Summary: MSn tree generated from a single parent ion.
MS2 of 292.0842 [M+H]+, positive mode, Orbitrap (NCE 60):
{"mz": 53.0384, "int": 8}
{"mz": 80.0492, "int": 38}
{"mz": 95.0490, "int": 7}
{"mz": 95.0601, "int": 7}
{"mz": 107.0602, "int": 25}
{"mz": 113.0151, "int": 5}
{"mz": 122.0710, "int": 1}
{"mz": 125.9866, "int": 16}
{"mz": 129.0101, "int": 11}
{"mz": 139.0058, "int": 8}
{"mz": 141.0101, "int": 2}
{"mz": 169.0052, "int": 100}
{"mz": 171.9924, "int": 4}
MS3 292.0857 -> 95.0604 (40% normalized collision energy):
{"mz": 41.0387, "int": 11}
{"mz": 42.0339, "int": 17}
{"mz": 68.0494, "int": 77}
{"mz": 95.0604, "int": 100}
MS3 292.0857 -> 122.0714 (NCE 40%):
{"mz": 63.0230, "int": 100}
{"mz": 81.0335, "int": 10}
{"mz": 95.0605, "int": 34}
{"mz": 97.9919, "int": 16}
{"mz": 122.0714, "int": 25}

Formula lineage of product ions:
C14H15ClN3O2+ -(C9H8ClNO2)-> C5H7N2+
C14H15ClN3O2+ -(C8H7ClO2)-> C6H8N3+
- So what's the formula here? C14H14ClN3O2
- Tentative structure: COc1cc(Cl)ccc1C(=O)N1CCc2nc[nH]c2C1
- Which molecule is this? 5-(4-CHLORO-2-METHOXYBENZOYL)-4,5,6,7-TETRAHYDRO-1H-IMIDAZO[4,5-C]PYRIDINE
